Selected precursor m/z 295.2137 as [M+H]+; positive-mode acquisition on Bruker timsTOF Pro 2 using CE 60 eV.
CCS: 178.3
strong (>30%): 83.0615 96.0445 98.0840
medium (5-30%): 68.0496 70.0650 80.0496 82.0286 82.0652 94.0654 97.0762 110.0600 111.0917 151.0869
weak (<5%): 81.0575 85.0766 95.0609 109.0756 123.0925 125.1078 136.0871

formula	C15H26N4O2
smiles	Cc1cc(CN2CCN(CCC(=O)NC(C)C)CC2)on1
